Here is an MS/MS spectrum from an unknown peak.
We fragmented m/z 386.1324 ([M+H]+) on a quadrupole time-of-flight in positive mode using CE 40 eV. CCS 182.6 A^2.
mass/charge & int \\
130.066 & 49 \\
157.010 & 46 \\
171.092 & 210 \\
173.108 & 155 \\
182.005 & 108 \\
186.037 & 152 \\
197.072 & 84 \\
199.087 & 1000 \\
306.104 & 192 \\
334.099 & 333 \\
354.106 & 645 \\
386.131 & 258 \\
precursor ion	C20H18F2N3O3+
formula	C20H17F2N3O3
rdbe	13
groups	ester; amide; methoxy; benzene ring; pyrazole; aryl fluoride
smiles	COC(=O)c1cc(NC(=O)c2ccc(-n3nc(C)cc3C)cc2)c(F)cc1F
